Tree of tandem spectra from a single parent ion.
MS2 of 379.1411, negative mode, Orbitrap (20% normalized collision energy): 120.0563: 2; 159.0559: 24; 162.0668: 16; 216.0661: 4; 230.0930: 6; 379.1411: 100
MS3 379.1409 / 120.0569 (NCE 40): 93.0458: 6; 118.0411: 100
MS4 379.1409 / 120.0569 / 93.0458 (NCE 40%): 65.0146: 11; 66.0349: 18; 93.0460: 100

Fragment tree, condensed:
C20H19N4O4-, minus C14H13NO4 gives C6H6N3-, minus CHN gives C5H5N2-
Give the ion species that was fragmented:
[M-H]-
Empirical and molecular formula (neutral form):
C20H20N4O4
Write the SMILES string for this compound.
O=C(C1CC(=O)N(c2ccccc2OC)C1)N1CCC(=O)Nc2ccncc21
What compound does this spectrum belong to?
1-(2-methoxyphenyl)-4-{2-oxo-1H,2H,3H,4H,5H-pyrido[3,4-b][1,4]diazepine-5-carbonyl}pyrrolidin-2-one
